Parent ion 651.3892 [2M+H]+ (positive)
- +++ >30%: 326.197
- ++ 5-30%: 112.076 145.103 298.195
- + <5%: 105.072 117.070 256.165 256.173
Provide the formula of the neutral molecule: C18H23N5O. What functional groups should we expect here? amide; benzene ring; pyrrolidine. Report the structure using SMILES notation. CC1(c2ccccc2)CCCN1C(=O)C1CCc2nnnn2CC1. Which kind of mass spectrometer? Bruker timsTOF Pro 2. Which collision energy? 20/40/60 eV combined. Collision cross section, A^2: 274.0.
